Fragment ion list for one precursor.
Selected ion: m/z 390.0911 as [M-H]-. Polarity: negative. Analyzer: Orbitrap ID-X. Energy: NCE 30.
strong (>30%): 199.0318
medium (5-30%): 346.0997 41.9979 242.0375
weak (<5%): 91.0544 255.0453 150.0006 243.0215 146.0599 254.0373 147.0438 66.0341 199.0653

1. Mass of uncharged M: 391.0991
2. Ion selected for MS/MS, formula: C21H16N3O3S-
3. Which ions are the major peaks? 346.0997 C20H16N3OS-, 91.0544 C7H7-, 41.9979 CNO-
4. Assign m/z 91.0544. C7H7-
5. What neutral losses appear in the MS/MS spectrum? CO2 (carbon dioxide) to 346.0997
6. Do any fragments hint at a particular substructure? 41.9979 = cyanate
7. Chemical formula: C21H17N3O3S
8. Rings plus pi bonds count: 15
9. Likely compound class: Organic acids and derivatives > Carboxylic acids and derivatives > Amino acids, peptides, and analogues
10. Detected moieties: carboxylic acid, amide, benzene ring, thiazole
11. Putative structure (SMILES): O=C(NC(Cc1ccccc1)C(=O)O)c1ccc2nc(-n3cccc3)sc2c1
